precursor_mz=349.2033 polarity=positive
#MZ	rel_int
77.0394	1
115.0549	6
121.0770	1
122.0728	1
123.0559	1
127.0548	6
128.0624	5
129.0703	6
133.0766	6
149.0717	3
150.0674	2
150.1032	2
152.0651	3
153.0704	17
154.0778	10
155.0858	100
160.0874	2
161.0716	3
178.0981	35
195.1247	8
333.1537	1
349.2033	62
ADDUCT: [M+H]+
NEUTRAL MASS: 348.1950
FORMULA: C21H24N4O
SMILES: CC(NC(=O)c1c[nH]nc1C1CCCNC1)c1cccc2ccccc12
INSTRUMENT: Bruker timsTOF Pro 2
COLLISION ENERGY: 20/40/60 eV combined
CCS: 183.5
